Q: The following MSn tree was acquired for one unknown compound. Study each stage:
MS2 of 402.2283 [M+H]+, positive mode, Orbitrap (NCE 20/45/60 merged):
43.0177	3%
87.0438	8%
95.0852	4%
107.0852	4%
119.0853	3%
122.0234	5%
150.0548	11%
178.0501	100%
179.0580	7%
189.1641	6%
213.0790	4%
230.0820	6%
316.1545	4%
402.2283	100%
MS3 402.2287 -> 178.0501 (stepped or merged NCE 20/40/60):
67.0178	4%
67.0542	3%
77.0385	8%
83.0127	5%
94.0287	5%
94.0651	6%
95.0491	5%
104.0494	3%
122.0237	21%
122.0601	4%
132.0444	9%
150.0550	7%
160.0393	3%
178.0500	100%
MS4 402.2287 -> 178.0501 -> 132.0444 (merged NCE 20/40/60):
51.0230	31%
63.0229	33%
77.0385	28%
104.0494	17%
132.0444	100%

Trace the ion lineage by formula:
C23H32NO5+ -(C14H24O2)-> C9H8NO3+ -(CH2O2)-> C8H6NO+
{"formula": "C23H31NO5", "smiles": "CC1CCC2C(C)(C)C(O)C(O)CC2(C)C12Cc1c(O)cc3c(c1O2)CNC3=O", "name": "Chartarlactam J"}
